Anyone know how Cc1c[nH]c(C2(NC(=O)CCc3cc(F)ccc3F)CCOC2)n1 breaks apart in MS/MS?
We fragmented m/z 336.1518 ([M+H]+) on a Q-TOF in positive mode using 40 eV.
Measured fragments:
186.0731 3 / 151.0870 100 / 141.0518 13 / 133.0768 6 / 123.0922 52 / 123.0559 28 /
122.0842 10 / 121.0761 8 / 109.0765 10 / 95.0609 6 / 83.0606 2
